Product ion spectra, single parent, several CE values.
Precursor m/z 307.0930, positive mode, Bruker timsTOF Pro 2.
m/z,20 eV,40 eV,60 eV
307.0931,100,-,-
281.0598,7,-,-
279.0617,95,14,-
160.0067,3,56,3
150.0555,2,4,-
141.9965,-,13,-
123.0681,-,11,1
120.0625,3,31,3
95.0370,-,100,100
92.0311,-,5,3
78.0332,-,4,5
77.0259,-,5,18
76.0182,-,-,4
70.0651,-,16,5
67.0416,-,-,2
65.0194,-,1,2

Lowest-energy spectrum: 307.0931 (C12H17F2N2O3S+) on top. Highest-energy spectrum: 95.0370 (C5H5NO+) on top.
1. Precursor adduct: [M+H]+
2. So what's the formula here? C12H16F2N2O3S
3. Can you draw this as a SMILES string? CCOc1ccc(S(=O)(=O)N(CC(F)F)C2CC2)cn1
